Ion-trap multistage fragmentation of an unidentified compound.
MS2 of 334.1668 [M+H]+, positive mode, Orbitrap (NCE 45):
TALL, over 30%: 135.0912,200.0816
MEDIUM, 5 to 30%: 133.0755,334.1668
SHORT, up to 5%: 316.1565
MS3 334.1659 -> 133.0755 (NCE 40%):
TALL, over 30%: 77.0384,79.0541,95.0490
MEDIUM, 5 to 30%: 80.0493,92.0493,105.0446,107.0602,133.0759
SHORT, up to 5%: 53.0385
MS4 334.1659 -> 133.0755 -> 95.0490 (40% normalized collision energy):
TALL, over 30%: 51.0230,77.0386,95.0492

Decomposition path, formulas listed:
C19H20N5O+ -(C11H11N3O)-> C8H9N2+
State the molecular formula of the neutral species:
C19H19N5O
What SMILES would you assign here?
Cc1cc(NC(=O)c2ncnc3c2CCCC3)n(-c2ccccc2)n1
